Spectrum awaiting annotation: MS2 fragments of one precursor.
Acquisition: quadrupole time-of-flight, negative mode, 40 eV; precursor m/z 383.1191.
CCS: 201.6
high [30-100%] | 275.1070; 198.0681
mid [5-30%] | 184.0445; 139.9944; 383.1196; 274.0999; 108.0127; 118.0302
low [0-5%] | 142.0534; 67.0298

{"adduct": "[M-H]-", "neutral_mass": "384.1256", "precursor_ion": "C19H19N4O3S-", "formula": "C19H20N4O3S", "groups": "amide; sulfonamide; benzene ring; imidazole", "smiles": "CN(C)S(=O)(=O)c1ccc(C(=O)Nc2cccc(Cn3ccnc3)c2)cc1"}
